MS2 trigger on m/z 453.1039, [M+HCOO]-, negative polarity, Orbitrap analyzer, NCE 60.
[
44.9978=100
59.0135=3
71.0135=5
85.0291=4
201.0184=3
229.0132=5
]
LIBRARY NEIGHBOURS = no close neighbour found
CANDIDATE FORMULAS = C19H20O10 (+0.1 ppm), C13H19ClF2N8OS (-0.5 ppm), C13H25Cl2F2N4O2P (-0.8 ppm), C19H19F2N2O4P (+1.6 ppm); 106 CHNOPSFCl formulas within 5 ppm
FORMULA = C19H20O10
FRAGMENTS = 229.0132 C12H5O5-, 201.0184 C11H5O4-, 85.0291 C4H5O2-, 71.0135 C3H3O2-, 44.9978 CHO2-
DIAGNOSTIC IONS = 59.0135 = acetate or sugar cross-ring ion
RDBE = 10
NP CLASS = Polyketides > Chromanes > Chromones
GROUPS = alcohol, methoxy, glycoside, benzene ring, furan
SMILES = COc1c2ccoc2cc2oc(COC3OC(CO)C(O)C(O)C3O)cc(=O)c12
NAME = Khelloside
